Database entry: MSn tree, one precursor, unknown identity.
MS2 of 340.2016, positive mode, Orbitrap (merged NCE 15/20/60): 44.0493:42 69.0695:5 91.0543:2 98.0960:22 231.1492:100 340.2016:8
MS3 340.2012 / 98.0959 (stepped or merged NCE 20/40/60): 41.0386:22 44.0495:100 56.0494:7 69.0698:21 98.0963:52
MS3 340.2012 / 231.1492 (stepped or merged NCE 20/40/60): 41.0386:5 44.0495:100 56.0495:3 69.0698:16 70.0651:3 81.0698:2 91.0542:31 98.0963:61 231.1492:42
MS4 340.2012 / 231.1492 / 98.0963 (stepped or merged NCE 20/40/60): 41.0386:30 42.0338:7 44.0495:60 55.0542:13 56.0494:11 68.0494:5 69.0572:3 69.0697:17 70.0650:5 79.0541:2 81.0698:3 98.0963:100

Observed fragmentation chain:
C20H26N3O2+, minus C14H14N2O2 gives C6H12N+
C20H26N3O2+, minus C6H7NO gives C14H19N2O+, minus C8H7NO gives C6H12N+
Q: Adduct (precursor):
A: [M+H]+
Q: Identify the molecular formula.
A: C20H25N3O2
Q: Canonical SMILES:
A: Cc1cccc(OCC2CCCN(C(=O)NCc3ccccc3)C2)n1
